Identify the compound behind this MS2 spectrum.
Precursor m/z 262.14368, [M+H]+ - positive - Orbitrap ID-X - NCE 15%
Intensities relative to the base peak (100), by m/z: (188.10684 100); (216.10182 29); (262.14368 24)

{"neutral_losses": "C2H6O (ethanol) to 216.10182", "formula": "C15H19NO3", "smiles": "CCOC(=O)CN1C(=O)CC(c2ccccc2)C1C"}
